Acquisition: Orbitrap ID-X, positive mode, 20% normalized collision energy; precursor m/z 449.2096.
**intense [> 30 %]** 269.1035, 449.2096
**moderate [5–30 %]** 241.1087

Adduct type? [M+H]+. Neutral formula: C24H25FN6O2. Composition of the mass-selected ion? C24H26FN6O2+. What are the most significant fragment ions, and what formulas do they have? 269.1035 C14H13N4O2+; 241.1087 C13H13N4O+. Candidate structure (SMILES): CC(C)c1nnc2c(=O)n(CC(=O)N3CCN(c4ccc(F)cc4)CC3)c3ccccc3n12.
